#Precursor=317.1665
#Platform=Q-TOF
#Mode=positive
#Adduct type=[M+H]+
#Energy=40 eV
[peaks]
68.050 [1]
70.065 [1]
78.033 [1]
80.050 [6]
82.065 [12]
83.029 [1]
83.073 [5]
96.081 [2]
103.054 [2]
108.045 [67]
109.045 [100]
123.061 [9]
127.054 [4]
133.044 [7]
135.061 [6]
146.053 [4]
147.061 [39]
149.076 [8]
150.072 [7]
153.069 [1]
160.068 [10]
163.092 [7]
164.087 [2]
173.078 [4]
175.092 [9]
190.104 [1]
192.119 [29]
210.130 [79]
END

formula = C18H21FN2O2
rdbe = 9
smiles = Cc1cc[nH]c1C(=O)N1CCC(CO)(Cc2ccc(F)cc2)C1
